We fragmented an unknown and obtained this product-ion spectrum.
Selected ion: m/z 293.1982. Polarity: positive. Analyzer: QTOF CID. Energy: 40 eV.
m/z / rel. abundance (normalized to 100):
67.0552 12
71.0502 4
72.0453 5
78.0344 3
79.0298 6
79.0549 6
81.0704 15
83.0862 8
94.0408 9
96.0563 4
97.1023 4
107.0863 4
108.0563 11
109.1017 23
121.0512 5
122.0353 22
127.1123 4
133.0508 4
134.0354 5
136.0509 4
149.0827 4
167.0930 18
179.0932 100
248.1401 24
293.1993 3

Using [M+H]+, the arithmetic 293.1982 - 1.0073 gives 292.1909 Da for M.
11 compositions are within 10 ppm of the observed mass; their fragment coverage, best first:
C15H24N4O2 +3.4 ppm, 100%
C8H21FN10O +8.7 ppm, 76%
C14H28O6 +8.0 ppm, 50%
C15H32OS2 +5.0 ppm, 45%
C10H25ClN8 +6.3 ppm, 37%
Taking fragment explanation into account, C15H24N4O2 ranks highest (+3.4 ppm; RDBE 6).
Main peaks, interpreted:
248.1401 C13H18N3O2+, loss of dimethylamine or ethylamine (C2H7N)
179.0932 C8H11N4O+, loss of C7H14O
167.0930 C7H11N4O+, loss of C8H14O
122.0353 C5H4N3O+, loss of C10H21NO
109.1017 C8H13+, loss of C7H12N4O2
108.0563 C5H6N3+, loss of C10H19NO2
94.0408 C4H4N3+, loss of C11H21NO2
81.0704 C6H9+, loss of C9H16N4O2
67.0552 C5H7+, loss of C10H18N4O2
For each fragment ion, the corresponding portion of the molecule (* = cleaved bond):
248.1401 *C(=O)c1ccc(NCC2CCOC2C(C)C)nn1
179.0932 *CNc1ccc(C(=O)NCC)nn1
167.0930 *Nc1ccc(C(=O)NCC)nn1
108.0563 *CNc1ccc(*)nn1
So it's CCNC(=O)c1ccc(NCC2CCOC2C(C)C)nn1, which fits C15H24N4O2.
